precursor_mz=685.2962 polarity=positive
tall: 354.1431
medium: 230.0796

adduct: [2M+Na]+
neutral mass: 331.1532
formula: C17H21N3O4
fragments: 354.1431 C17H21N3NaO4+, 230.0796 C11H13NNaO3+
groups: amide; alcohol; piperidine; furan
smiles: Cc1cc(C(=O)N2CCCC(O)(Cc3nc(C4CC4)no3)C2)co1
name: 3-[(3-cyclopropyl-1,2,4-oxadiazol-5-yl)methyl]-1-(5-methylfuran-3-carbonyl)piperidin-3-ol
instrument: Bruker timsTOF Pro 2
collision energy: 20/40/60 eV combined
ccs: 252.3
